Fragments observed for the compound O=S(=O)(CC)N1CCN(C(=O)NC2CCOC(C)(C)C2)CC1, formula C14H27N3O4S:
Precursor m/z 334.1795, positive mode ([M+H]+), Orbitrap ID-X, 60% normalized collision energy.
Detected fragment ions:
113.0707 <100.0> [C5H9N2O+] | 69.0696 <74.6> [C5H9+] | 85.0758 <62.7> [C4H9N2+] | 86.0836 <58.9> [C4H10N2+] | 179.0850 <49.8> [C6H15N2O2S+]
95.0853 <45.6> [C7H11+] | 56.0493 <31.7> [C3H6N+] | 67.0540 <29.9> [C5H7+] | 55.0540 <25.9> [C4H7+] | 71.0601 <24.6> [C3H7N2+]
57.0571 <22.0> [C3H7N+] | 181.0974 <21.5> [C9H13N2O2+] | 70.0649 <20.8> [C4H8N+] | 112.0629 <20.4> [C5H8N2O+] | 87.0914 <17.3> [C4H11N2+]
44.0494 <13.4> [C2H6N+]
